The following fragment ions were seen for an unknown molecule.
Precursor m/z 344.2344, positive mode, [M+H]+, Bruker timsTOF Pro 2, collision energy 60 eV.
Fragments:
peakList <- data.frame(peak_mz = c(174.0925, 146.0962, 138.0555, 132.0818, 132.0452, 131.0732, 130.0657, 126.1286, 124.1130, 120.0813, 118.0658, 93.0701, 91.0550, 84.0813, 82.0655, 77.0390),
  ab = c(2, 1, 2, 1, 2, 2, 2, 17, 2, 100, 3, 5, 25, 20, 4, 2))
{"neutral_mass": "343.2260", "precursor_ion": "C20H30N3O2+", "fragments": "120.0813 C8H10N+, 91.0550 C7H7+, 84.0813 C5H10N+", "diagnostic_ions": "84.0813 = tetrahydropyridinium (piperidine type), 77.0390 = phenyl", "formula": "C20H29N3O2", "rdbe": "8", "groups": "amide, lactam, tertiary amine, benzene ring, piperidine", "smiles": "Cc1ccc(N2CC(C(=O)NC3CCN(C(C)C)CC3)CC2=O)cc1"}
